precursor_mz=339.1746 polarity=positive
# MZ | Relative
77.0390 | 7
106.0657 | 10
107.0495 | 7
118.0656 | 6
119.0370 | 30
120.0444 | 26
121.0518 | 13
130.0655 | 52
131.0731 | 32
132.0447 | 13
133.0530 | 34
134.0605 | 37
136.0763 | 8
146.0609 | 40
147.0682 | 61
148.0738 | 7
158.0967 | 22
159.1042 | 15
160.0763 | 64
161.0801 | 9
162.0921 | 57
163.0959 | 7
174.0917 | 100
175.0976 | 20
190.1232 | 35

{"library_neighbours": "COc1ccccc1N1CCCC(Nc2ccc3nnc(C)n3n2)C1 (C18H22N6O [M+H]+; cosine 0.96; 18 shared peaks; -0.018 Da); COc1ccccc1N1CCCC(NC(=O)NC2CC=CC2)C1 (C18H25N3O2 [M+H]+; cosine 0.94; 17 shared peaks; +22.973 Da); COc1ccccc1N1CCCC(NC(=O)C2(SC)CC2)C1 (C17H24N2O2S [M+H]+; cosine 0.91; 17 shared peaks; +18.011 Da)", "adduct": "[M+H]+", "candidate_formulas": "C10H26N8OS2 (+0.7 ppm), C7H22ClF3N10 (+1.1 ppm), C17H26N2O3S (+2.7 ppm), C14H25ClF2N4O (-3.5 ppm); 43 CHNOPSFCl formulas within 10 ppm", "formula": "C17H26N2O3S", "fragments": "174.0917 C11H12NO+; 162.0921 C10H12NO+; 160.0763 C10H10NO+; 147.0682 C9H9NO+; 130.0655 C9H8N+", "smiles": "COc1ccccc1N1CCCC(NC2CCCS(=O)(=O)C2)C1", "instrument": "Bruker timsTOF Pro 2", "collision_energy": "60 eV", "ccs": "175.1"}
